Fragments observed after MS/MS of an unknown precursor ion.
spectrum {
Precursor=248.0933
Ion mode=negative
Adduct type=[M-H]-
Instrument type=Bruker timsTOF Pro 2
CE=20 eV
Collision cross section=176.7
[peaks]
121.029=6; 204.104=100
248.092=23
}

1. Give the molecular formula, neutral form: C13H15NO4
2. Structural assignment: CC1CN(C(=O)c2ccc(C(=O)O)cc2)CCO1
